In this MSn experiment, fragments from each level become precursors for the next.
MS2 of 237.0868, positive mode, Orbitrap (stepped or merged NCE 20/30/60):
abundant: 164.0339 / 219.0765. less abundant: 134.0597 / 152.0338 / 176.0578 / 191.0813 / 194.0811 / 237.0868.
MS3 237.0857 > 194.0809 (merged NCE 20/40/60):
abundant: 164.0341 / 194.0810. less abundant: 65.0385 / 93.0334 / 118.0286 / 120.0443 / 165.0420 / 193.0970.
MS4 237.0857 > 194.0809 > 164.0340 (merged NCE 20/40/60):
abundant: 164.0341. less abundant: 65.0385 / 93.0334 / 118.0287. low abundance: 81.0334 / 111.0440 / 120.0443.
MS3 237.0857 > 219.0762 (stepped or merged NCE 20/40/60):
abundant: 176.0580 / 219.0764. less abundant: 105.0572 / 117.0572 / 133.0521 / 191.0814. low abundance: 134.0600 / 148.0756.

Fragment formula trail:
C11H13N2O4+ -(CHNO)-> C10H12NO3+ -(C2H6)-> C8H6NO3+
C11H13N2O4+ -(H2O)-> C11H11N2O3+
Question: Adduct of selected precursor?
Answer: [M+H]+
Question: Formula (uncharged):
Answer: C11H12N2O4
Question: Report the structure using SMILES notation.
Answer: O=C(O)c1ccc(OC)c(N2CCNC2=O)c1
